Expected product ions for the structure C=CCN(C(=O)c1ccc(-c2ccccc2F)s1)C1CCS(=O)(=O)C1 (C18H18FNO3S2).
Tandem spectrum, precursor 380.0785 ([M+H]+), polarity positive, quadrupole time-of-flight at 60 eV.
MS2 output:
133.0455 100
177.0172 8
205.0123 52
CCS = 186.7
